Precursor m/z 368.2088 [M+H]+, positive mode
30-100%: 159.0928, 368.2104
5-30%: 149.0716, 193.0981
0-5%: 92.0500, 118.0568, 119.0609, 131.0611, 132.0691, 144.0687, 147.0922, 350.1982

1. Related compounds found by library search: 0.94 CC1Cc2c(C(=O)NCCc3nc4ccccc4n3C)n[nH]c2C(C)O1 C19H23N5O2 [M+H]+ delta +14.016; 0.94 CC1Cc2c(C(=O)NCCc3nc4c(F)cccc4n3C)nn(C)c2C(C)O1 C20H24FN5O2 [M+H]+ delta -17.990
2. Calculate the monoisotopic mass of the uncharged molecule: 367.2008
3. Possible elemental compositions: C11H27FN9O2P (+1.6 ppm), C20H25N5O2 (+1.9 ppm), C15H31FN3O4P (-5.7 ppm), C14H30ClN5O4 (+7.9 ppm); 35 CHNOPSFCl formulas within 10 ppm
4. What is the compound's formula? C20H25N5O2
5. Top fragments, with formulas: 193.0981 C10H13N2O2+; 159.0928 C10H11N2+; 149.0716 C8H9N2O+
6. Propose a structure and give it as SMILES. CC1Cc2c(C(=O)NCCc3nc4ccccc4n3C)nn(C)c2C(C)O1
7. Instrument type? Bruker timsTOF Pro 2
8. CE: stepped 20/40/60 eV
9. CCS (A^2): 195.2
